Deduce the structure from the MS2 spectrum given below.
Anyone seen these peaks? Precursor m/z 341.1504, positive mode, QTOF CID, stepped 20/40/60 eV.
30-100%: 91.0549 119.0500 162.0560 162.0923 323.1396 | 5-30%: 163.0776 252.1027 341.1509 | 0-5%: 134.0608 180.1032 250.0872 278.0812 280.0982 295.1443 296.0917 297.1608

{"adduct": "[M+H]+", "formula": "C19H20N2O4", "smiles": "CN(C)C(=O)c1cccc(COC(=O)c2cc3c([nH]c2=O)CCC3)c1"}
